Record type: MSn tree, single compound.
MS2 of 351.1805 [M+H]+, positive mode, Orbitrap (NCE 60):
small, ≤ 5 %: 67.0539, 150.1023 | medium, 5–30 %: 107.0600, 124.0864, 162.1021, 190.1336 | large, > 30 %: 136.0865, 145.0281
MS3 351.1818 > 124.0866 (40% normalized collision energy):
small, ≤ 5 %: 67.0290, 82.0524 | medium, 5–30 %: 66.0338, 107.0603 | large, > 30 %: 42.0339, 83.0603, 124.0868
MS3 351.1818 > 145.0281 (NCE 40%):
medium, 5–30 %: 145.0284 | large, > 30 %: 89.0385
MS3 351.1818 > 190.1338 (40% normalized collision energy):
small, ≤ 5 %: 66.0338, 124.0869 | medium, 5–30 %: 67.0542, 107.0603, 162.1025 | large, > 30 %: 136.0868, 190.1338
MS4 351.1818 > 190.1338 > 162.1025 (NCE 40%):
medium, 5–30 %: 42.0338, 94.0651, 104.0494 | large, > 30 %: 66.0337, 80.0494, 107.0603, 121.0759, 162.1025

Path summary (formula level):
C20H23N4O2+ -(C14H13NO2)-> C6H10N3+
C20H23N4O2+ -(C11H18N4)-> C9H5O2+
C20H23N4O2+ -(C9H7NO2)-> C11H16N3+ -(C2H4)-> C9H12N3+
So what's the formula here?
C20H22N4O2
SMILES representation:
Cc1cc(N2CCC(NC(=O)c3cc4ccccc4o3)CC2)nc(C)n1
